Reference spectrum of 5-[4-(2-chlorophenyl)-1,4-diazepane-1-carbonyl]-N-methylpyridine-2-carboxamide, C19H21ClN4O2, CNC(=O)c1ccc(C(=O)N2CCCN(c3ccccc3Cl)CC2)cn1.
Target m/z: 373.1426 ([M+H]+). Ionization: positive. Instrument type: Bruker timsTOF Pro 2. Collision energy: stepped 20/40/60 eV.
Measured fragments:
intermediate [5–30 %]	163.050 261.079 92.050 209.081 355.132
dominant [> 30 %]	373.144 165.066 120.045
Collision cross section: 188.4
